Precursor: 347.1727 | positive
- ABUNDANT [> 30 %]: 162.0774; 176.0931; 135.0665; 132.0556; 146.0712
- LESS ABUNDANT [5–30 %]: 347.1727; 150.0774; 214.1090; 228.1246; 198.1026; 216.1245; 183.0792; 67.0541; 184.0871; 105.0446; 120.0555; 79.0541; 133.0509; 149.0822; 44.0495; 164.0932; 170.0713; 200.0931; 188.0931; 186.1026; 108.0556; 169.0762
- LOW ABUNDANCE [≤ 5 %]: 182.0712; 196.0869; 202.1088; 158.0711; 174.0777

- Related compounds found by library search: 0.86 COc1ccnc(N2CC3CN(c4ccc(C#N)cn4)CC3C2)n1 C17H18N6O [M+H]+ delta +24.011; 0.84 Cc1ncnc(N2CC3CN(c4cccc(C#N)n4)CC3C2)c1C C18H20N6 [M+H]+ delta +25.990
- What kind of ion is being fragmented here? [M+H]+
- Top-ranked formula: C18H18N8
- Major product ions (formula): 176.0931 C8H10N5+; 162.0774 C7H8N5+; 146.0712 C8H8N3+; 135.0665 C6H7N4+; 132.0556 C7H6N3+
- Give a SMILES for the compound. Cn1cnc2c(N3CC4CN(c5ncccc5C#N)CC4C3)ncnc21
- Instrument: Orbitrap ID-X
- Collision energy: NCE 60
